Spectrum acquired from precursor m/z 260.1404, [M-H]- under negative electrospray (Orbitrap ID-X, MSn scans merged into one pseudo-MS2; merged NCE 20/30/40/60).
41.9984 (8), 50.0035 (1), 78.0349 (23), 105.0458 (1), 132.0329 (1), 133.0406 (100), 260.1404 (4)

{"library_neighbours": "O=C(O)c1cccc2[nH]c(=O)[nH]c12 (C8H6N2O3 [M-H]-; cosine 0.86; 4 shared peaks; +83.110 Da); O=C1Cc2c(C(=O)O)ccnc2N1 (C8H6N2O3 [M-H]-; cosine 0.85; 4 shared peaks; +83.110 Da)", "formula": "C14H19N3O2", "smiles": "Cc1cc(C#N)c(=O)[nH]c1C(=O)NCCCC(C)C"}
